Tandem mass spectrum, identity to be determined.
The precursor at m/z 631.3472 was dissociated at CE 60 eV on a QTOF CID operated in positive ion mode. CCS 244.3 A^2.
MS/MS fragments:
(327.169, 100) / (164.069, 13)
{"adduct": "[2M+Na]+", "formula": "C17H24N2O3", "rdbe": "7", "smiles": "Cc1ccccc1CN(C)C(=O)CN1CCCC(C(=O)O)C1"}
